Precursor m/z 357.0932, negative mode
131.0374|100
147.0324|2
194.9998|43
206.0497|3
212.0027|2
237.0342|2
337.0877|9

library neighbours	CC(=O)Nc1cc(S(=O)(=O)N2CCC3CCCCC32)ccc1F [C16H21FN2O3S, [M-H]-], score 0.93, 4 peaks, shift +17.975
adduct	[M-H]-
formula	C15H19FN2O5S
neutral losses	FH (hydrogen fluoride) to 337.0877
smiles	CC(=O)Nc1cc(S(=O)(=O)N2CCOCC23CCOC3)ccc1F
instrument	Bruker timsTOF Pro 2
collision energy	40 eV
ccs	175.6
